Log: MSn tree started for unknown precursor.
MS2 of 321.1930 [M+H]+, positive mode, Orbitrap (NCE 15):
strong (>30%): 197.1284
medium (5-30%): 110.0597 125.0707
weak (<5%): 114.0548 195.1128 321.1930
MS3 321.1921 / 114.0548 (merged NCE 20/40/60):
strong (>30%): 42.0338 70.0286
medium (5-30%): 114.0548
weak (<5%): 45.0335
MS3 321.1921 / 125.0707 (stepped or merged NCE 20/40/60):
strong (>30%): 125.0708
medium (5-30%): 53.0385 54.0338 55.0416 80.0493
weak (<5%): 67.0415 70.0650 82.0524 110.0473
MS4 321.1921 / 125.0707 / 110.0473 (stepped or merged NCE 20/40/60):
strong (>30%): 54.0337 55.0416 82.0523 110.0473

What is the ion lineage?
C16H25N4O3+, minus C11H17N3O gives C5H8NO2+
C16H25N4O3+, minus C10H16N2O2 gives C6H9N2O+, minus CH3 gives C5H6N2O+
Question: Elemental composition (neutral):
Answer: C16H24N4O3
Question: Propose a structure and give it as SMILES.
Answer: CCc1cnc(OC2CCN(C(=O)N3CCOCC3)CC2)nc1
